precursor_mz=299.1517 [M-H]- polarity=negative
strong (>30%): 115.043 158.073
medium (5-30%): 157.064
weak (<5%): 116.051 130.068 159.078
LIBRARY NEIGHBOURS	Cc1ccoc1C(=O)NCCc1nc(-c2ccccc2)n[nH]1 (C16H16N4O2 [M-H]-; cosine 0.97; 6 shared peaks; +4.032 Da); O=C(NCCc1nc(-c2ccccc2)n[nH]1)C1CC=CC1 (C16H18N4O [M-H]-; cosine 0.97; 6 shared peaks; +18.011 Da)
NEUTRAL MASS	300.1586
CANDIDATE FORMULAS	C16H20N4O2 (+1.2 ppm), C13H21FN4O3 (-2.6 ppm), C15H25ClN2O2 (-4.9 ppm), C15H24O6 (+5.6 ppm), C9H25N4O5P (+9.1 ppm); 25 CHNOPSFCl formulas within 10 ppm
FORMULA	C16H20N4O2
FRAGMENTS	158.073 C9H8N3-
RDBE	9
SMILES	CC1CCC(C(=O)NCCc2nc(-c3ccccc3)n[nH]2)O1
INSTRUMENT	Bruker timsTOF Pro 2
COLLISION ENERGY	60 eV
CCS	173.5
